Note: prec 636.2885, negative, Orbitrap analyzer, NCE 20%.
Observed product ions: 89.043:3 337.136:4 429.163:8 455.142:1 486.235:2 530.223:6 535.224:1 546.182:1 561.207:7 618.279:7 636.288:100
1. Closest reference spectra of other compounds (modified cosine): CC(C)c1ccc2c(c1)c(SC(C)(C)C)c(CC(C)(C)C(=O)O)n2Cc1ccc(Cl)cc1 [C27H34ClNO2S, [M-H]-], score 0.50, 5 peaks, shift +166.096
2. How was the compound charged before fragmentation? [M-H]-
3. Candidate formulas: C24H45F5N7O3PS (-0.7 ppm), C35H53Cl2NOS2 (+1.9 ppm), C38H43N3O4S (-2.6 ppm), C30H45Cl2F4N5O (+3.2 ppm); 264 CHNOPSFCl formulas within 5 ppm
4. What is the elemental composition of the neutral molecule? C38H43N3O4S
5. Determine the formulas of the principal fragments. 618.279 C38H40N3O3S-; 429.163 C26H25N2O2S-; 89.043 C4H9S-
6. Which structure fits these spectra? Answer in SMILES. CCOc1ccc(-c2ccc(Cn3c(CC(C)(C)C(=O)O)c(SC(C)(C)C)c4cc(OCc5ccc(C)cn5)ccc43)cc2)cn1
7. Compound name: Fiboflapon
